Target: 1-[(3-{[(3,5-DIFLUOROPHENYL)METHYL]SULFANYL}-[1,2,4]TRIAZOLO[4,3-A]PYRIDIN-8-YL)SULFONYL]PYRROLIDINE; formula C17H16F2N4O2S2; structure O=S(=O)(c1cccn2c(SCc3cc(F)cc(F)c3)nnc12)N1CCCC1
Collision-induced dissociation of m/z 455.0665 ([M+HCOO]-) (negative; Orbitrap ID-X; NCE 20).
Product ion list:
strong (>30%): 44.9979
medium (5-30%): 251.0613 409.0628
